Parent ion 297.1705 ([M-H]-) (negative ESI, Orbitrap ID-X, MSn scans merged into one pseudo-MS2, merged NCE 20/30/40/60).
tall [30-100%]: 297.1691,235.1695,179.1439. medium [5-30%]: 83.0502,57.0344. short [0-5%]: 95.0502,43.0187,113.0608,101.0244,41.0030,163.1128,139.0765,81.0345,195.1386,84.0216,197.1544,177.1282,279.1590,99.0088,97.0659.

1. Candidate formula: C16H26O5
2. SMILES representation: C1(C(O)C=CC(=O)O)CC(O)CC1C=CCCCC(C)O
3. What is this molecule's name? 4-Epi-7-epi-brefeldin A seco-acid
4. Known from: Penicillium dodgei
